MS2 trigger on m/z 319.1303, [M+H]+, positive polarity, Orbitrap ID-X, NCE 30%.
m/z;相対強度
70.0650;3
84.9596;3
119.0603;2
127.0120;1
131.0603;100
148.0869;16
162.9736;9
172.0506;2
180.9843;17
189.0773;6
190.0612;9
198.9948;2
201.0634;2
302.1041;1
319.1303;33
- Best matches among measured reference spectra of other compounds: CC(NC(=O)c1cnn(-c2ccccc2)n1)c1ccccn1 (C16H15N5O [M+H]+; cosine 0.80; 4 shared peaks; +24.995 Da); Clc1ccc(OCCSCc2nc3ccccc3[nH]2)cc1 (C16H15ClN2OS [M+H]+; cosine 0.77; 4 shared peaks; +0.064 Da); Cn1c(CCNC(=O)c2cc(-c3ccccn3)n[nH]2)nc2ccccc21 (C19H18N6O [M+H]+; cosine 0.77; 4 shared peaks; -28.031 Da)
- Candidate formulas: C17H14N6O (+0.4 ppm), C9H18N8O3S (+2.4 ppm), C15H24FO2PS (+3.6 ppm); 31 CHNOPSFCl formulas within 5 ppm
- What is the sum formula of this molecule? C17H14N6O
- What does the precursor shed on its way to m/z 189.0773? C8H6N2
- What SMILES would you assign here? c1(CNC(=O)c2cc(-c3ccncc3)n[nH]2)nc2ccccc2[nH]1
